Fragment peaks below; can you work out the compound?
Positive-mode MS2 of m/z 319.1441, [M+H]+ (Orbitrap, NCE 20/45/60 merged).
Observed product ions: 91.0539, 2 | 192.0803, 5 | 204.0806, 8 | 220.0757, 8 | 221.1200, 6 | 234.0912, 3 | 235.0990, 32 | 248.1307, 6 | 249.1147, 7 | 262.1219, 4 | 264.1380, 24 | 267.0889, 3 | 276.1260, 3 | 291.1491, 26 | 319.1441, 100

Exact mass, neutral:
318.1368
Which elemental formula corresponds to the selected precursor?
C20H19N2O2+
How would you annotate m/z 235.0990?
C16H13NO+
What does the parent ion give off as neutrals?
CO (carbon monoxide) to 291.1491
Molecular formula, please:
C20H18N2O2
Count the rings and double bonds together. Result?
13
Connectivity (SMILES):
c1(OC)cccc(-c2cc(C(=O)NC3CC3)c3ccccc3n2)c1
